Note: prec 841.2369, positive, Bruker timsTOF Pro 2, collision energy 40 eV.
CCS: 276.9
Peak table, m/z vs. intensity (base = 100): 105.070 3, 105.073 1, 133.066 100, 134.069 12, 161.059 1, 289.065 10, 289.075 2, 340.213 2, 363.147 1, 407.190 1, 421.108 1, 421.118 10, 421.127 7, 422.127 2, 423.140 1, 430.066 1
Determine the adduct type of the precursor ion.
[2M+H]+
What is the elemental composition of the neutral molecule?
C20H21FN2O5S
Molecular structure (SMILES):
O=C(NC1CCOc2ccccc21)c1ccc(F)c(S(=O)(=O)N2CCOCC2)c1
